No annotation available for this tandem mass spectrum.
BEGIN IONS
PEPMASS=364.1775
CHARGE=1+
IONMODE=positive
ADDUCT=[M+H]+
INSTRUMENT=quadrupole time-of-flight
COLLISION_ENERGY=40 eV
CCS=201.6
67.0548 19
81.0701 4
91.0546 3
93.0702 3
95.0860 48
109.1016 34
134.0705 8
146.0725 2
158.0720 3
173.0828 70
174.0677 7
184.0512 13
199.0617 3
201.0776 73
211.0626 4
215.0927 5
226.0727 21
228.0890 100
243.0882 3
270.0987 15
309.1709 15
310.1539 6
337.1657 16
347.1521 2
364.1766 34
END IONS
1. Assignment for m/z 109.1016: C8H13+
2. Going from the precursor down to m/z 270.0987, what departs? C7H10
3. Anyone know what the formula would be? C20H21N5O2
4. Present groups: amide, benzene ring, pyrazole, pyrimidine
5. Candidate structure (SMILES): O=C(CC1CC2CCC1C2)Nc1ccc(-n2ncc3c(=O)[nH]cnc32)cc1
6. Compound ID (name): 2-{bicyclo[2.2.1]heptan-2-yl}-N-(4-{4-oxo-1H,4H,5H-pyrazolo[3,4-d]pyrimidin-1-yl}phenyl)acetamide
